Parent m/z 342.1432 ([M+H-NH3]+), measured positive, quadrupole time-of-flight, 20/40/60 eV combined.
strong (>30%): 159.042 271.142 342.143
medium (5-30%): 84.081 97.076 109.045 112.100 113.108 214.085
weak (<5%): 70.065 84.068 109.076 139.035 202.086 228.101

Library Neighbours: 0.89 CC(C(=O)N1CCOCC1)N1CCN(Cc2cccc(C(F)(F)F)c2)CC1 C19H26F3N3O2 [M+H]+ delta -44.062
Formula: C16H21F3N4O2
Fragments: 271.142 C14H18F3N2+, 159.042 C8H6F3+, 84.081 C5H10N+
Groups: amide; imide; tertiary amine; urea; benzene ring; piperazine; trifluoromethyl
Smiles: O=C(N)NC(=O)C(C)N1CCN(Cc2ccc(C(F)(F)F)cc2)CC1
